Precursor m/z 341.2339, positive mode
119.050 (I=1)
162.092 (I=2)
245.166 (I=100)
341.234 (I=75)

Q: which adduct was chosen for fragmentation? [M+H]+
State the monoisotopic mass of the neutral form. 340.2263
Q: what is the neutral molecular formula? C20H28N4O
What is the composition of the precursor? C20H29N4O+
Groups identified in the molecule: amide, tertiary amine, benzene ring, pyrrolidine, pyrazole
Identify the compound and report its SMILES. Cc1cc(C)n(CC2CCCN2Cc2cccc(C(=O)N(C)C)c2)n1
Which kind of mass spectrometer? Bruker timsTOF Pro 2
Energy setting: 20 eV
Collision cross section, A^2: 182.2
